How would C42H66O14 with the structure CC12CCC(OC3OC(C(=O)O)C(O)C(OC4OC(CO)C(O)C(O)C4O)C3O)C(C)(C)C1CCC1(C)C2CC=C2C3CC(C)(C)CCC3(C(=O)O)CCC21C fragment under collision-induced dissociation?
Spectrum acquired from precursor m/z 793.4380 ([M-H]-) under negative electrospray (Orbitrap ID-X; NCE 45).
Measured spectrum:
{59.0135, 100} {71.0135, 70} {75.0085, 19} {83.0134, 32} {85.0291, 51} {89.0241, 73} {95.0135, 25} {99.0085, 26} {101.0241, 67} {111.0086, 62} {113.0242, 100} {119.0348, 19} {139.0033, 30} {455.3522, 27}
